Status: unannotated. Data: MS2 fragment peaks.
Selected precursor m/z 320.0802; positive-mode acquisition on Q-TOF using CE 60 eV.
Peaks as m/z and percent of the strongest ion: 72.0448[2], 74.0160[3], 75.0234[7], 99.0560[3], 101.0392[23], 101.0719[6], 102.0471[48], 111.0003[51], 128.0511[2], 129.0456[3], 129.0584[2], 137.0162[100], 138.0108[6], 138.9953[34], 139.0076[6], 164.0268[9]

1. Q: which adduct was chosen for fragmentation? [M+H]+
2. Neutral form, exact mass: 319.0724
3. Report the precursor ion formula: C15H15ClN3O3+
4. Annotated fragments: 164.0268 C9H7ClN+; 111.0003 C6H4Cl+; 101.0719 C4H9N2O+; 99.0560 C4H7N2O+; 75.0234 C6H3+
5. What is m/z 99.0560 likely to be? C4H7N2O+
6. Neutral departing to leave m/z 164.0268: C6H8N2O3
7. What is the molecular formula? C15H14ClN3O3
8. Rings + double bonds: 10
9. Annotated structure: O=C1CN(C(=O)Cc2coc(-c3ccc(Cl)cc3)n2)CCN1
